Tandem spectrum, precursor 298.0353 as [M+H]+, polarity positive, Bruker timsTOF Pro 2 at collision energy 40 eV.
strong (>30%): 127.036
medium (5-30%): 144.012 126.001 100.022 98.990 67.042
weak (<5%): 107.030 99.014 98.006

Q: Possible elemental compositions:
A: C16H11NOS2 (-0.6 ppm), C13H9F2NO3S (+3.0 ppm), C11H6F3N5S (-5.3 ppm), C8H16Cl2F2NO2P (+5.5 ppm), C10H5F2N5O4 (-9.9 ppm); 57 CHNOPSFCl formulas within 10 ppm
Q: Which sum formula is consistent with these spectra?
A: C13H9F2NO3S
Q: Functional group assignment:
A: carboxylic acid, amide, benzene ring, thiophene, aryl fluoride
Q: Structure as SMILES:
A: O=C(Cc1ccc(F)c(F)c1)Nc1cc(C(=O)O)cs1
